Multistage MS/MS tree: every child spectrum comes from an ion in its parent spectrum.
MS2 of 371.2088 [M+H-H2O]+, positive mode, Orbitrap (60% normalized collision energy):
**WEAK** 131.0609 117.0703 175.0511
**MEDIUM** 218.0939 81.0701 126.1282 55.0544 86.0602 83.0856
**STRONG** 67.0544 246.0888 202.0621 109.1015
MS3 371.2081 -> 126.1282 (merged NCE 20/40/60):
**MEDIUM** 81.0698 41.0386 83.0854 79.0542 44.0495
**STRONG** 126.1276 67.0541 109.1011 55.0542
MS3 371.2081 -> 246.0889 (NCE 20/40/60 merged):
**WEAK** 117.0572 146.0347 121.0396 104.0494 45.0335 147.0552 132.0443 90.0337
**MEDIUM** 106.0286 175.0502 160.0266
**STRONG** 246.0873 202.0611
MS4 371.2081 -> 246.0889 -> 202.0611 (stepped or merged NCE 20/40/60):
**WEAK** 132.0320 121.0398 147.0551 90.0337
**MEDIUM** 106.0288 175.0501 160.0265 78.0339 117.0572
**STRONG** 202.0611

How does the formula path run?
C20H27N4O3+ -(C12H11N3O3)-> C8H16N+
C20H27N4O3+ -(C8H15N)-> C12H12N3O3+ -(C2H4O)-> C10H8N3O2+
FORMULA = C20H28N4O4
SMILES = O=C(NCC1(O)CCCCCC1)Nc1ccc2nc(N3CCOCC3)oc2c1
